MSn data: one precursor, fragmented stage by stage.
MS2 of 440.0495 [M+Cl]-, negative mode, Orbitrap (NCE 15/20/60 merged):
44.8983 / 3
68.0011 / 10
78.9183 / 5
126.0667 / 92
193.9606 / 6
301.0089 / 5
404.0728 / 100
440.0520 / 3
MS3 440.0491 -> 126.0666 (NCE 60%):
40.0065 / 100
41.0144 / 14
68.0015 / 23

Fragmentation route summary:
C17H20BrClN5O2- -(C12H12BrClN2O)-> C5H8N3O-
Formula	C17H20BrN5O2
Smiles	c1c(C(=O)NC(C)(C)c2noc(CN(C)C)n2)[nH]c2cc(Br)ccc12
